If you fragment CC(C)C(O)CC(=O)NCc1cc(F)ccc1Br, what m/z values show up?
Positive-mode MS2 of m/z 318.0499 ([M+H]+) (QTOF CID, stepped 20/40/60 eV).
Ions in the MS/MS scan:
186.956=100  108.038=50  300.040=28  107.030=20
Ion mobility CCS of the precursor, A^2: 163.4
